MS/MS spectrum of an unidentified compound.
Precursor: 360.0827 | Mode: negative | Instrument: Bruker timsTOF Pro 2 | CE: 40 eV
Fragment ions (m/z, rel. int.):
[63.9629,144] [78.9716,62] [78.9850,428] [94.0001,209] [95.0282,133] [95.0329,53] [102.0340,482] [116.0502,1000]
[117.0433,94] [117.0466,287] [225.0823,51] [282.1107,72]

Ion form [M-H]-; neutral M computed as 360.0827 + 1.0073 = 361.0900.
Accurate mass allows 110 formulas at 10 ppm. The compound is C17H16FN3O3S (+0.9 ppm, 11 rings plus double bonds).
Fragment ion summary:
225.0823 C14H10FN2-, loss of C3H5NO3S
116.0502 C8H6N-, loss of C9H9FN2O3S
102.0340 C7H4N-, loss of C10H11FN2O3S
78.9850 CH3O2S-, loss of C16H12FN3O
63.9629 O2S-, loss of C17H15FN3O
With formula C17H16FN3O3S, the structure that explains the spectrum is c1cc(C#N)ccc1N(CC(=O)NCc1ccc(F)cc1)S(C)(=O)=O.
